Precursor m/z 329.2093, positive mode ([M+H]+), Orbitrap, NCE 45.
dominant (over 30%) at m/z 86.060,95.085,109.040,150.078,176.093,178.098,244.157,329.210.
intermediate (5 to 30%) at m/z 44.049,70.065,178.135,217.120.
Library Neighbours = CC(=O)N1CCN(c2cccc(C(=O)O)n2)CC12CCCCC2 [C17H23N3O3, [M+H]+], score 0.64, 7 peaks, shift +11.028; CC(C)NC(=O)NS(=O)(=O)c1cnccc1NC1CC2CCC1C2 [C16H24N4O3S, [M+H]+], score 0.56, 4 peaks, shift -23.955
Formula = C17H24N6O
Precursor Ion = C17H25N6O+
Fragments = 244.157 C13H18N5+; 176.093 C8H10N5+; 150.078 C6H8N5+; 95.085 C7H11+; 86.060 C4H8NO+
Smiles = CC(=O)N1CCN(c2ncnc3c2cnn3C)CC12CCCCC2
